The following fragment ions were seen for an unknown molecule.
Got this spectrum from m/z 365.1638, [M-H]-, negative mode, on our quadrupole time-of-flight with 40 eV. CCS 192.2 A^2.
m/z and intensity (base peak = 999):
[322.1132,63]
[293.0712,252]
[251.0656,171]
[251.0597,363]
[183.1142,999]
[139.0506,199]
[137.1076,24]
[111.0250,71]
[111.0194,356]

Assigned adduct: [M-H]-. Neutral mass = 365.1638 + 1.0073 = 366.1711 Da.
formula_candidates=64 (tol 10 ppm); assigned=C17H26N4O3S; error=-4.1 ppm; rdbe=7
Fragment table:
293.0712 C12H13N4O3S-, loss of C5H12
251.0597 C10H11N4O2S-, loss of C7H14O
183.1142 C9H15N2O2-, loss of C8H10N2OS
139.0506 C6H7N2O2-, loss of C11H18N2OS
Each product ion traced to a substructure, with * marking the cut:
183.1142 *N1C(=O)NC(CCC)(CCC)C1=O
The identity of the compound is CCCC1(CCC)NC(=O)N(Cc2csc(N(CC)C(C)=O)n2)C1=O, formula C17H26N4O3S.
